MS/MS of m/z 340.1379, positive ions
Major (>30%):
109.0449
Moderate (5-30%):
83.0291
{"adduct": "[M+H]+", "neutral_mass": "339.1304", "formula": "C17H22FNO3S", "precursor_ion": "C17H23FNO3S+", "fragments": "109.0449 C7H6F+", "diagnostic_ions": "109.0449 = fluorobenzyl", "rdbe": "7", "name": "N-[cyclobutyl(4-fluorophenyl)methyl]-2-(1,1-dioxo-1lambda6-thiolan-3-yl)acetamide", "smiles": "O=C(CC1CCS(=O)(=O)C1)NC(c1ccc(F)cc1)C1CCC1", "instrument": "Bruker timsTOF Pro 2", "collision_energy": "60 eV", "ccs": "180.5"}
